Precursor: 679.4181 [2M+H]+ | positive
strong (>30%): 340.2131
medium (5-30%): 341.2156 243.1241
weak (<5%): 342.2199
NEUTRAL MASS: 339.2059
FORMULA: C19H25N5O
FRAGMENTS: 340.2131 C19H26N5O+, 243.1241 C13H15N4O+
SMILES: Cc1cc(C)nc(-n2cc(C(=O)N3CC4CCC3C4)c(C(C)C)n2)n1
INSTRUMENT: Bruker timsTOF Pro 2
COLLISION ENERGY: stepped 20/40/60 eV
CCS: 264.5
